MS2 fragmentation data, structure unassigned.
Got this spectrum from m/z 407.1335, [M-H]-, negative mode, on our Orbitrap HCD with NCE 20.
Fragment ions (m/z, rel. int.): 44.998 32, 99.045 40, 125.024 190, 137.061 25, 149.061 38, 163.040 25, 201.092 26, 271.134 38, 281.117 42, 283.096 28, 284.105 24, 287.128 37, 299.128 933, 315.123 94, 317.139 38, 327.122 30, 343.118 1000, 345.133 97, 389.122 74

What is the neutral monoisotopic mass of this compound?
408.1420
Identify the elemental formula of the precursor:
C20H23O9-
MolecularFormula:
C20H24O9
Predicted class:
Terpene lactones
Please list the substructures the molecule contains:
lactone, ketone, alcohol
Translate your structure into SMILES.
C=C1C(O)C2(O)OCC34C(CC5C(C)=CC(=O)C(O)C5(C)C23)OC(=O)C(O)C14O
Molecule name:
Eurycomanone
